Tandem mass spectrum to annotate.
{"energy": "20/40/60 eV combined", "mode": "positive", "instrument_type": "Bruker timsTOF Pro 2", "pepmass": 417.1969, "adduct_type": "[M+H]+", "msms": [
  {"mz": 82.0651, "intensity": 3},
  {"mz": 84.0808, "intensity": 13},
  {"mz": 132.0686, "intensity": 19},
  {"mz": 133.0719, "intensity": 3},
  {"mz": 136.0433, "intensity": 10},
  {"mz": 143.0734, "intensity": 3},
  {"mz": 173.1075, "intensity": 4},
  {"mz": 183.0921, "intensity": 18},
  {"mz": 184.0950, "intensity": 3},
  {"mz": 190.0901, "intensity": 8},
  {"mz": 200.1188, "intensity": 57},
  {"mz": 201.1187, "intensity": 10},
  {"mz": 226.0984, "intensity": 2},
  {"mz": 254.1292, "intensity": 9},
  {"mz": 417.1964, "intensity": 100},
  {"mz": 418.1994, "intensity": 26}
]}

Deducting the [M+H]+ adduct from the precursor gives 417.1969 - 1.0073 = 416.1896 Da.
Elemental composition C21H28N4O3S (+3.4 ppm, RDBE 10), picked from 126 formulas within 10 ppm.
How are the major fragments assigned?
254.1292 C15H16N3O+, loss of C6H13NO2S
200.1188 C12H14N3+, loss of C9H15NO3S
183.0921 C12H11N2+, loss of C9H18N2O3S
136.0433 C4H10NO2S+, loss of C17H19N3O
84.0808 C5H10N+, loss of C16H19N3O3S; tetrahydropyridinium (piperidine type)
Structural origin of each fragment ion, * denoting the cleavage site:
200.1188 *Nc1c2c(nn1-c1ccccc1)CCC2
183.0921 *c1c2c(nn1-c1ccccc1)CCC2
84.0808 *C1CCN(*)CC1
Correct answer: CCCS(=O)(=O)N1CCC(C(=O)Nc2c3c(nn2-c2ccccc2)CCC3)CC1 with formula C21H28N4O3S
